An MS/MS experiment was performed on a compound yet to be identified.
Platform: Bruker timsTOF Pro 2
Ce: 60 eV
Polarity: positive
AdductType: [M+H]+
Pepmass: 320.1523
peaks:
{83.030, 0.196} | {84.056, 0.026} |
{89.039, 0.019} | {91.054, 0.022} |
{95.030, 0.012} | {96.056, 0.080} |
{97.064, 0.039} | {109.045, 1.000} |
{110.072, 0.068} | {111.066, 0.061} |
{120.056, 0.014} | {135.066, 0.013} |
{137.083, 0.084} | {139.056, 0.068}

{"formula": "C15H18FN5O2", "smiles": "c1(OC)ccc(F)cc1CNC(=O)C1Cn2c(C)nnc2CN1", "name": "N-[(5-fluoro-2-methoxyphenyl)methyl]-3-methyl-5H,6H,7H,8H-[1,2,4]triazolo[4,3-a]pyrazine-6-carboxamide"}
